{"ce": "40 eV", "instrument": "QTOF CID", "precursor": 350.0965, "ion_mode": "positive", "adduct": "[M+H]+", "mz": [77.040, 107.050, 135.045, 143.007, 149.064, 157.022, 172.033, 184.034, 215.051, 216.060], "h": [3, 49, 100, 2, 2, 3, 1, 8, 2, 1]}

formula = C18H17ClFNO3
smiles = O=C(O)c1ccc(CN2CCOC(c3ccc(F)cc3Cl)C2)cc1
